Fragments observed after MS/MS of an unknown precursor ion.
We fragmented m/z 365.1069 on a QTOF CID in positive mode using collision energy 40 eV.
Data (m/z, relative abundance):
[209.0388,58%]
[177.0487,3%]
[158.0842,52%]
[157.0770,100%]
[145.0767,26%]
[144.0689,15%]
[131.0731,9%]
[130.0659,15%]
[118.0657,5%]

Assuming [M+H]+, what neutral mass results? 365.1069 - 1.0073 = 364.0996 Da.
The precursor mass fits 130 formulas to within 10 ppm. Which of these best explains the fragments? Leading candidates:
C19H16N4O2S +0.6 ppm, 100%
C11H12N10O5 +1.1 ppm, 100%
C12H16N10S2 -1.3 ppm, 100%
Candidates C19H16N4O2S and C11H12N10O5 share identical fragment coverage; final call C19H16N4O2S (+0.6 ppm, RDBE 14).
Given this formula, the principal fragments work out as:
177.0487 C9H9N2S+, loss of C10H8N2O2
158.0842 C10H10N2+, loss of C9H7N2O2S
157.0770 C10H9N2+, loss of C9H8N2O2S
145.0767 C9H9N2+, loss of C10H8N2O2S
144.0689 C9H8N2+, loss of C10H9N2O2S
Annotation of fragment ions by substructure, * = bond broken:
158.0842 *Nc1ccc(-c2ccc[nH]2)cc1
157.0770 *Nc1ccc(-c2ccc[nH]2)cc1
145.0767 *c1cnn(-c2ccccc2)c1
144.0689 *c1cnn(-c2ccccc2)c1
Top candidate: 1-phenyl-N-[4-(1H-pyrrol-2-yl)phenyl]-1H-pyrazole-4-sulfonamide, C19H16N4O2S, SMILES O=S(=O)(Nc1ccc(-c2ccc[nH]2)cc1)c1cnn(-c2ccccc2)c1
